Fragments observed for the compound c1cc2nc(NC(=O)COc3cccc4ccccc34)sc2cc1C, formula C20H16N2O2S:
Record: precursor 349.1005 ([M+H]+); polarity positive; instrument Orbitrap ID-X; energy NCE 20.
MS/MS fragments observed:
165.048:100[C8H9N2S+] 349.100:70[C20H17N2O2S+] 206.051:16[C10H10N2OS+] 164.040:12[C8H8N2S+] 205.043:12[C10H9N2OS+] 185.059:7[C12H9O2+] 177.048:7[C9H9N2S+] 157.064:5[C11H9O+]
